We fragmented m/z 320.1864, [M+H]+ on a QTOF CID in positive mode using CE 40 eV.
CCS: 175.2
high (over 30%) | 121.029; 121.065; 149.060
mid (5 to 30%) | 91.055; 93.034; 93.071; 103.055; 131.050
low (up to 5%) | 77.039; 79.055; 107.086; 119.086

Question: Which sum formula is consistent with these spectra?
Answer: C18H25NO4
Question: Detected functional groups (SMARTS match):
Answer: amide, alcohol, benzene ring
Question: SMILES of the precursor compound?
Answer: CCOc1ccccc1C(=O)NCC12CCCC(CO)(CO1)C2
